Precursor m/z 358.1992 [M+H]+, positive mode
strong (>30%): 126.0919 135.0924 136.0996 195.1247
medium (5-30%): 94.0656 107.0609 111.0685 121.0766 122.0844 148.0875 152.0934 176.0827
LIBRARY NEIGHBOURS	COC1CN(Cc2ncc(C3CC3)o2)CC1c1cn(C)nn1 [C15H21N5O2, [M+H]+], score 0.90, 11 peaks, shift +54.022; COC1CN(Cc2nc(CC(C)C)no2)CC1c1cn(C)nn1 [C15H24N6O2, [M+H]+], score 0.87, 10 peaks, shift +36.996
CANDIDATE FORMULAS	C17H23N7O2 (+1.7 ppm), C13H31N3O6S (-4.0 ppm), C21H27NO4 (-5.8 ppm); 43 CHNOPSFCl formulas within 10 ppm
FORMULA	C17H23N7O2
FRAGMENTS	195.1247 C9H15N4O+, 136.0996 C8H12N2+, 135.0924 C8H11N2+
RDBE	10
SMILES	COC1CN(Cc2cc(-c3cnn(C)c3C)no2)CC1c1cn(C)nn1
INSTRUMENT	Bruker timsTOF Pro 2
COLLISION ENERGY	40 eV
CCS	194.0
